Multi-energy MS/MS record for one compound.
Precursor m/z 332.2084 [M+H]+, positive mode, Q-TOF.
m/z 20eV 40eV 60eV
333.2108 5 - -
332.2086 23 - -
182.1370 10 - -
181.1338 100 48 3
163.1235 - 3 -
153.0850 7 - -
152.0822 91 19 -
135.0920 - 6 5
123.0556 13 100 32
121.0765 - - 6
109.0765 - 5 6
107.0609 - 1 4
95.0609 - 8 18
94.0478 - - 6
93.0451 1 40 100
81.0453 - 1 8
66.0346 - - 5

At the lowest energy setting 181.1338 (C10H17N2O+) is the base peak; at the highest, 93.0451 (C5H5N2+) is.
1. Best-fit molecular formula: C17H25N5O2
2. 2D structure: CCn1nccc1C1OCCCC1CNCc1nccnc1OC
